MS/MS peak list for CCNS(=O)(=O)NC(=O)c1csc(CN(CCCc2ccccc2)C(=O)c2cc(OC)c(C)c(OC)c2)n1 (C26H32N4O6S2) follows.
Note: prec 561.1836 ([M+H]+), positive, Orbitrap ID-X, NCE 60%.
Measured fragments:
ProductMz I(rel) Ion
179.0705 100 C10H11O3+
169.0860 48
123.0803 32 C8H11O+
91.0540 30 C7H7+
109.0647 14 C7H9O+
136.0517 14 C8H8O2+
93.0697 11 C7H9+
95.0490 5
